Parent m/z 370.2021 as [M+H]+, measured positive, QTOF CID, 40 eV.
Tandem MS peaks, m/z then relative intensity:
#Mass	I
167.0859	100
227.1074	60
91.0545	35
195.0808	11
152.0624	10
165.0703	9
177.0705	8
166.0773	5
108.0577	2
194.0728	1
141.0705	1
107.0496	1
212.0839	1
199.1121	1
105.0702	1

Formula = C22H27NO4
Name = 9-{[3-(benzyloxy)-4-methoxyphenyl]methyl}-2,6-dioxa-9-azaspiro[4.5]decane
Smiles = COc1ccc(CN2CCOC3(CCOC3)C2)cc1OCc1ccccc1
